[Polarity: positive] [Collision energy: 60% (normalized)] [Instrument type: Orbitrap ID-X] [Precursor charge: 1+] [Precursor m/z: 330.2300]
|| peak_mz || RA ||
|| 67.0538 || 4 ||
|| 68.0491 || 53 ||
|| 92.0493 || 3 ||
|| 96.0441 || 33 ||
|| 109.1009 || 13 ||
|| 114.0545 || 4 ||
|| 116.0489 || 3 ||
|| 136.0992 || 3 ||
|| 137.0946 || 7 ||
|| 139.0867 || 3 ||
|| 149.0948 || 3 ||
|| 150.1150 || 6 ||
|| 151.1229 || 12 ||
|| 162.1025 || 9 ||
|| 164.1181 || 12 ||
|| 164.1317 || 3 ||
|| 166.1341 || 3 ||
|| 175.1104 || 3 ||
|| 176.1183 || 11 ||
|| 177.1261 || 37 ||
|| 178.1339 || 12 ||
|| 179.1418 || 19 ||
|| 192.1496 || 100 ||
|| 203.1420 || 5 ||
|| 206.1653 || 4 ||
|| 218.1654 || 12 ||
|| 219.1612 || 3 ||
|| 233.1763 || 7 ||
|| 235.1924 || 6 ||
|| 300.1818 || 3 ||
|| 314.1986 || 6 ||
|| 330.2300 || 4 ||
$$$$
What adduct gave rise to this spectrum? [M+H]+. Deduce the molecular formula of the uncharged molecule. C18H27N5O. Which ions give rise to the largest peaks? 218.1654 C13H20N3+, 192.1496 C11H18N3+, 179.1418 C10H17N3+, 178.1339 C10H16N3+, 177.1261 C10H15N3+, 164.1181 C9H14N3+, 96.0441 C5H6NO+, 68.0491 C4H6N+. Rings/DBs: 8. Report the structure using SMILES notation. Cc1nc(N2CCN(Cc3coc(C)n3)CC2)cc(C(C)(C)C)n1.
